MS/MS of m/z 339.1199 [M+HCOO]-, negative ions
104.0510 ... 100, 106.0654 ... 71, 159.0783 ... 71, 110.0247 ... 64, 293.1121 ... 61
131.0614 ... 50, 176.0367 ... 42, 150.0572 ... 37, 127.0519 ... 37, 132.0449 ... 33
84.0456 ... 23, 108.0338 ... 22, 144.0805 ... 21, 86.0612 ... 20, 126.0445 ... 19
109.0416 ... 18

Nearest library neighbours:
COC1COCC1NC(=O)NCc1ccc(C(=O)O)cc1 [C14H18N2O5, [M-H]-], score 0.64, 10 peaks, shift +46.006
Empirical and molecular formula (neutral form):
C14H18N2O5
Deduce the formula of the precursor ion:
C15H19N2O7-
Main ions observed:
159.0783 C6H11N2O3-, 106.0654 C7H8N-, 104.0510 C7H6N-
Any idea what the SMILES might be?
COC1COCC1NC(=O)NCc1cccc(C(=O)O)c1
MS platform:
Bruker timsTOF Pro 2
Collision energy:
40 eV
Collision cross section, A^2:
176.7
